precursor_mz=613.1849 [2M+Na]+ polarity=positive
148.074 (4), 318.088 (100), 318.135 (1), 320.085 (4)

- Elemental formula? C15H18ClNO3
- Key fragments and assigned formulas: 148.074 C7H11NNaO+
- Equivalents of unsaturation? 7
- Can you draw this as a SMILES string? C(=O)(O)CCN(CC1CC1)C(=O)c1cccc(C)c1Cl
- Instrument: Bruker timsTOF Pro 2
- CE: 40 eV
- CCS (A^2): 236.6
